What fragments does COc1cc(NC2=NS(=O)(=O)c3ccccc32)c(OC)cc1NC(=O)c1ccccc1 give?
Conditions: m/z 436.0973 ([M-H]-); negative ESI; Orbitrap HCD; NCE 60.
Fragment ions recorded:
30-100%: 167.0601, 181.0631, 378.0530, 406.0481
5-30%: 144.0443, 163.0136, 209.0579, 286.0965
